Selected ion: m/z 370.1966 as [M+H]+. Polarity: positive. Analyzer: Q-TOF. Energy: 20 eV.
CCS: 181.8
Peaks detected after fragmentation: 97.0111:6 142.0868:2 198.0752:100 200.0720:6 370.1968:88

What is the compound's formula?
C18H28FN3O2S
Enter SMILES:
CN(CC(O)CN1CCCC1=O)CC1CC(F)CN1Cc1cccs1
